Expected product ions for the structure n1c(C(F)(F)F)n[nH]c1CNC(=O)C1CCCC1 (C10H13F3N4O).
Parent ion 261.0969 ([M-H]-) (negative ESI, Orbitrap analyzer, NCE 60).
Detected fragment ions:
[165.0387:879; 149.0201:222; 136.0123:648; 120.0060:138; 112.0763:1000; 41.9981:655; 41.0141:673]
